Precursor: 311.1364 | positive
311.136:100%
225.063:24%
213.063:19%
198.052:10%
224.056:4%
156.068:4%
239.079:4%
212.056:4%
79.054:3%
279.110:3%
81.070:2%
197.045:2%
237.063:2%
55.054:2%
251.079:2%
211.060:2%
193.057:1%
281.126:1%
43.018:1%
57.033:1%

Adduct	[M+H]+
Formula	C16H17F3N2O
Fragments	239.079 C12H10F3N2+, 225.063 C11H8F3N2+, 224.056 C11H7F3N2+, 213.063 C10H8F3N2+, 212.056 C10H7F3N2+, 198.052 C10H7F3N+, 156.068 C10H8N2+, 79.054 C6H7+
Smiles	c1(N2CCCC(CO)C2)ccnc2cc(C(F)(F)F)ccc12
Instrument	Orbitrap ID-X
Collision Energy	merged NCE 20/60/75
